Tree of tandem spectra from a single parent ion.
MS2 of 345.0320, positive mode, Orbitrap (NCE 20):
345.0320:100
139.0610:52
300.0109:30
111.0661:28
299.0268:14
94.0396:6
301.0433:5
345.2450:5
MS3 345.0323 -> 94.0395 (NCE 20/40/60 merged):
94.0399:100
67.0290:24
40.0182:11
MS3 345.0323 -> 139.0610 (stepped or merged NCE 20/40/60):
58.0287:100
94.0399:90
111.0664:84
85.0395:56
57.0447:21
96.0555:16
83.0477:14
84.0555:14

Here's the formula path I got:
C11H13N4O5S2+ -(C7H9NO5S2)-> C4H4N3+
C11H13N4O5S2+ -(C6H6O4S2)-> C5H7N4O+
{"adduct": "[M+H]+", "formula": "C11H12N4O5S2", "smiles": "Cc1cc(S(=O)(=O)Nc2cnn(CC(N)=O)c2)sc1C(=O)O", "name": "5-{[1-(carbamoylmethyl)-1H-pyrazol-4-yl]sulfamoyl}-3-methylthiophene-2-carboxylic acid"}
